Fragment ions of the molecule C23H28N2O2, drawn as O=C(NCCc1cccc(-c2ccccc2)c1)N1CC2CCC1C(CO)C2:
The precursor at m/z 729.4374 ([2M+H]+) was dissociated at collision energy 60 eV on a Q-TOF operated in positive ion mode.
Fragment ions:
79.0546 58
105.0707 27
107.0852 156
121.0649 23
124.1123 48
125.0966 44
142.1236 153
150.0920 373
168.1021 570
181.1013 28
365.2224 999
